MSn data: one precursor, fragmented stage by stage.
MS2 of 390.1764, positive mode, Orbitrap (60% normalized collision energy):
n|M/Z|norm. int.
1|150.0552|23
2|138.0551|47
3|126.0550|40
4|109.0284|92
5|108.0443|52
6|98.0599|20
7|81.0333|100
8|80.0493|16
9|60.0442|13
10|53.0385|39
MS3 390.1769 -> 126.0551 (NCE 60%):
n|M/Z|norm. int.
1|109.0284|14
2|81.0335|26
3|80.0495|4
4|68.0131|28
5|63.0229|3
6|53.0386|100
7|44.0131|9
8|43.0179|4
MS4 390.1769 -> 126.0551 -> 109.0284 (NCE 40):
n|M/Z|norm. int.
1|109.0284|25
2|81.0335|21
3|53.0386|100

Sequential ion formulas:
C17H28NO9+ -(C11H20O7)-> C6H8NO2+ -(H3N)-> C6H5O2+
Question: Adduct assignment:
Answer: [M+H]+
Question: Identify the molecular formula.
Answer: C17H27NO9
Question: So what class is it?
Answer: Carbohydrates and carbohydrate conjugates
Question: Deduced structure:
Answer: CC(=O)NC1C(OC(C)C)OC(COC(C)=O)C(OC(C)=O)C1OC(C)=O
